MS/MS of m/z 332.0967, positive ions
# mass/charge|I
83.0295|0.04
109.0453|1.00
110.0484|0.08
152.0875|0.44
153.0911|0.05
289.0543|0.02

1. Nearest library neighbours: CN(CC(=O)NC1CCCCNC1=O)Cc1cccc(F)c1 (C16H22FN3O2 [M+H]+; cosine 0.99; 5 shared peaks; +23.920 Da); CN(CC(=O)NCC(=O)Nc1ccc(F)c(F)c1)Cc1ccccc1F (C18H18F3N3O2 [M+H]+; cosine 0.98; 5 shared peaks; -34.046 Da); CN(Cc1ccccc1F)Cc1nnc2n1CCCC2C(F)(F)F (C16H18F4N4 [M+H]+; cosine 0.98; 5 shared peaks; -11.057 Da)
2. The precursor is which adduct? [M+H]+
3. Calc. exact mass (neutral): 331.0888
4. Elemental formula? C17H15ClFN3O
5. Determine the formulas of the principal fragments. 152.0875 C9H11FN+, 109.0453 C7H6F+
6. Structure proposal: CN(Cc1ccc(F)cc1)Cc1nnc(-c2ccc(Cl)cc2)o1
7. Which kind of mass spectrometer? Bruker timsTOF Pro 2
8. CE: 20/40/60 eV combined
9. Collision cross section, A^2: 182.6
